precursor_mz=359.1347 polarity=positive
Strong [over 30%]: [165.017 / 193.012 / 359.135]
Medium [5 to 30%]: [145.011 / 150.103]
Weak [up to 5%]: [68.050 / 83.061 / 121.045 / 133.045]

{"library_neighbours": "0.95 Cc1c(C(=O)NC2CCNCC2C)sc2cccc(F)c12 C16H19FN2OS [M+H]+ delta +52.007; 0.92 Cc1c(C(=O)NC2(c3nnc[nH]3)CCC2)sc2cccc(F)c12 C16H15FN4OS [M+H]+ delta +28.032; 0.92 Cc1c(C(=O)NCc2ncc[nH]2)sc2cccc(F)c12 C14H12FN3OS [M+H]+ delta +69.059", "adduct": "[M+H]+", "formula": "C18H19FN4OS", "precursor_ion": "C18H20FN4OS+", "smiles": "Fc1cccc2sc(C(=O)NC3CCCn4nc(CC)nc43)c(C)c12", "instrument": "Bruker timsTOF Pro 2", "collision_energy": "20/40/60 eV combined", "ccs": "186.7"}
